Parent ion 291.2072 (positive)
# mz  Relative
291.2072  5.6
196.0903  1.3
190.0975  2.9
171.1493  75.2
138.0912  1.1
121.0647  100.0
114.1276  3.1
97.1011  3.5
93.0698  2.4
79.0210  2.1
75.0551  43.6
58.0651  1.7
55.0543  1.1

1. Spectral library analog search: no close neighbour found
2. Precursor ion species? [M+H]+
3. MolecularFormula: C17H26N2O2
4. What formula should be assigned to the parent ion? C17H27N2O2+
5. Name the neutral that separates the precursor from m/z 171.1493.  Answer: C8H8O
6. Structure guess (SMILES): CC(c1cccc(O)c1)N(C)C(=O)NC1CCCCCC1
7. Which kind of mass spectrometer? Orbitrap ID-X
8. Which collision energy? NCE 30%
